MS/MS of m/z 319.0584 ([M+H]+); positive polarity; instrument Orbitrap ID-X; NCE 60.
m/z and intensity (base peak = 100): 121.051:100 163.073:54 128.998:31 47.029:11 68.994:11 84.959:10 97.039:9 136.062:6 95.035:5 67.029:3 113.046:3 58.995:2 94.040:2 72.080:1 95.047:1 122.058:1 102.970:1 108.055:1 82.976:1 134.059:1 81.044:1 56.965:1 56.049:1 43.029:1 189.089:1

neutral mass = 318.0511
fragments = 163.073 C6H7N6+; 121.051 C5H5N4+; 95.035 C3H3N4+; 68.994 CF3+
formula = C10H9F3N6OS
rdbe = 8
smiles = CC(SC(F)(F)F)C(=O)Nc1ncnn1-c1ncccn1
